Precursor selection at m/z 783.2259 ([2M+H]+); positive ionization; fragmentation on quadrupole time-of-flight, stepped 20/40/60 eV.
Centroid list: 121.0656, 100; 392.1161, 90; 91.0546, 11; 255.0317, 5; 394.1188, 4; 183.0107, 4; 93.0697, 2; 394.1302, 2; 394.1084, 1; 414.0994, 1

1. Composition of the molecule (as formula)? C19H21NO6S
2. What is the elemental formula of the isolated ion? C38H43N2O12S2+
3. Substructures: amide, sulfone, methoxy, benzene ring
4. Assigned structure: COc1ccccc1CNC(=O)CCS(=O)(=O)c1ccc2c(c1)OCCO2
